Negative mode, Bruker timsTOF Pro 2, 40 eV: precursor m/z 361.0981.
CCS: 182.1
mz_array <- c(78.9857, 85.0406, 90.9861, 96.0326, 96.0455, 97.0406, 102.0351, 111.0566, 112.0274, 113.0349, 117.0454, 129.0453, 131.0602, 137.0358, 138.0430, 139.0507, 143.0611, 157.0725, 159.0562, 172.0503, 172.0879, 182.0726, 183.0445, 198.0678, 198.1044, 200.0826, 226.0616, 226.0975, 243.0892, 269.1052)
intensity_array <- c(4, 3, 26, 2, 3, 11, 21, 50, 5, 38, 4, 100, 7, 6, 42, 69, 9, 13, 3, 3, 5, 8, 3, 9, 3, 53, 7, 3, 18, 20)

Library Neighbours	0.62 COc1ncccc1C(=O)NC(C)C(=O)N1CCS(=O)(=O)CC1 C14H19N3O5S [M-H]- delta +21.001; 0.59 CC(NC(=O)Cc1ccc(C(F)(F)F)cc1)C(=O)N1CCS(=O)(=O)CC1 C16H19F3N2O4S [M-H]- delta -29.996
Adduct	[M-H]-
Neutral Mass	362.1049
Candidate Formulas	C15H26Cl2F2OS (+1.2 ppm), C16H18N4O4S (+1.4 ppm), C14H26ClF2O2PS (+1.7 ppm), C13H28Cl2N2OS2 (+9.3 ppm); 114 CHNOPSFCl formulas within 10 ppm
Formula	C16H18N4O4S
Fragments	269.1052 C14H13N4O2-, 243.0892 C12H11N4O2-, 200.0826 C11H10N3O-, 139.0507 C6H7N2O2-, 138.0430 C6H6N2O2-, 113.0349 C4H5N2O2-, 111.0566 C5H7N2O-, 90.9861 C2H3O2S-
Rdbe	10
Groups	amide; sulfone; benzene ring
Name	N-[1-(1,1-dioxo-1lambda6-thiomorpholin-4-yl)-1-oxopropan-2-yl]quinoxaline-2-carboxamide
Smiles	CC(NC(=O)c1cnc2ccccc2n1)C(=O)N1CCS(=O)(=O)CC1
